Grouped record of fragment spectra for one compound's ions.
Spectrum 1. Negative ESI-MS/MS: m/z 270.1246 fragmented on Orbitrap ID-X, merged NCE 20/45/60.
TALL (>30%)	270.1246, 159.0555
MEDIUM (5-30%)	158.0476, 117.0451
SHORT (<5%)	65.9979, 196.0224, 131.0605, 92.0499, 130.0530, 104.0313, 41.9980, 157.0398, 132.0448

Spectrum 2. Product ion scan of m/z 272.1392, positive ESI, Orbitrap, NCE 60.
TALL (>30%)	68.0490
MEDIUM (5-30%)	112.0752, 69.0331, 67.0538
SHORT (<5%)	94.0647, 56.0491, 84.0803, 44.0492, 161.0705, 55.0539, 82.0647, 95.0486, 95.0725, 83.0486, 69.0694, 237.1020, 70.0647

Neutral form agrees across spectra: 271.1319 from 270.1246 as [M-H]-; 271.1319 from 272.1392 as [M+H]+.
1. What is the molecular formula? C15H17N3O2
2. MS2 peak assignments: from the [M-H]- precursor, 159.0555 C9H7N2O-; 158.0476 C9H6N2O-; 65.9979 C3NO-
3. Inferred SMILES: O=C(CC1CCNC1)Nc1cccc(-c2cnco2)c1
